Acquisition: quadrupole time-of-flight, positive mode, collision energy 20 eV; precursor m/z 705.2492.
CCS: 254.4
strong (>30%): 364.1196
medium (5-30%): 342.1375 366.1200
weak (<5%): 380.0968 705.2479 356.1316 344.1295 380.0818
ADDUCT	[2M+Na]+
FORMULA	C16H23NO5S
